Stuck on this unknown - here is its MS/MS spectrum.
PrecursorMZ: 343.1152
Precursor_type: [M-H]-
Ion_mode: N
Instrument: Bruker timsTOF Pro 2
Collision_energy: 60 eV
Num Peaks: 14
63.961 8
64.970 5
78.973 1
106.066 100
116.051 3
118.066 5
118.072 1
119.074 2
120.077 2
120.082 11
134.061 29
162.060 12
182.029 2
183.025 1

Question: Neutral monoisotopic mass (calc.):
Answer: 344.1228
Question: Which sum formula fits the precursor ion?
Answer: C15H23N2O3S2-
Question: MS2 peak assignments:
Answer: 162.060 C6H12NO2S-, 120.082 C8H10N-, 106.066 C7H8N-, 64.970 HO2S-, 63.961 O2S-
Question: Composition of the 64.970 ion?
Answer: HO2S-
Question: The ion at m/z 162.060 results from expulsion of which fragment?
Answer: C9H11NOS
Question: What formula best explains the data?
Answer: C15H24N2O3S2
Question: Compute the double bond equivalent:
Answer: 5
Question: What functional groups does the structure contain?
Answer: aniline nitrogen; sulfonamide; benzene ring
Question: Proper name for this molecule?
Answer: N-[3-(methanesulfinylmethyl)-2-methylphenyl]azepane-1-sulfonamide
Question: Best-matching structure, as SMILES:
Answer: Cc1c(CS(C)=O)cccc1NS(=O)(=O)N1CCCCCC1
